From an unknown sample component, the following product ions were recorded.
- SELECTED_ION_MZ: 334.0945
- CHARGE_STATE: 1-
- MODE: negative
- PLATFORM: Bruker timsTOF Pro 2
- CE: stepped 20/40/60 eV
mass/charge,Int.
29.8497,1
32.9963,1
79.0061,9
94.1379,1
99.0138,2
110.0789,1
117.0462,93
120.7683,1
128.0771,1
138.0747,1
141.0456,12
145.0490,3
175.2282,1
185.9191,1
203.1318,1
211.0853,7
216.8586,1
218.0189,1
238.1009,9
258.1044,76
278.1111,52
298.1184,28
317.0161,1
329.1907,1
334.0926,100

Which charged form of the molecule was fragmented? [M+Cl]-. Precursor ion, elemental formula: C14H16ClF3N3O-. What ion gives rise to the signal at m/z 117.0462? C7H5N2-. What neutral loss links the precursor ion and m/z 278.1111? ClFH2. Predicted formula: C14H16F3N3O. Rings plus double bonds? 7. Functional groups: amide; benzene ring; imidazole; trifluoromethyl. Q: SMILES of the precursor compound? O=C(CCC(F)(F)F)NCCCn1cnc2ccccc21. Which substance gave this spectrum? N-[3-(1H-1,3-benzodiazol-1-yl)propyl]-4,4,4-trifluorobutanamide.
